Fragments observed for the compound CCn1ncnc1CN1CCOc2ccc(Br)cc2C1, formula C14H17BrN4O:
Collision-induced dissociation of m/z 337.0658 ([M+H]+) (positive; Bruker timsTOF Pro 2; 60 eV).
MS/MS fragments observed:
+++ (30-100%): [131.0497	132.0580	134.0736	160.0765	184.9605	240.0028]
++ (5-30%): [78.0476	91.0551	104.0622	105.0703	106.0423	168.9657]
